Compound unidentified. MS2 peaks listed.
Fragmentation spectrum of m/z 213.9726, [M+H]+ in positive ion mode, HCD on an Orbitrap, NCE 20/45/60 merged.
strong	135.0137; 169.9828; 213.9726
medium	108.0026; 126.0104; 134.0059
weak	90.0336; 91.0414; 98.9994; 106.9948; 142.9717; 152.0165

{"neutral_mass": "212.9651", "precursor_ion": "C8H5ClNO2S+", "fragments": "169.9828 C7H5ClNS+; 135.0137 C7H5NS+; 134.0059 C7H4NS+", "neutral_losses": "CO2 (carbon dioxide) to 169.9828", "formula": "C8H4ClNO2S", "rdbe": "7", "groups": "carboxylic acid, pyridine, thiophene, aryl chloride", "smiles": "O=C(O)c1sc2ncccc2c1Cl"}
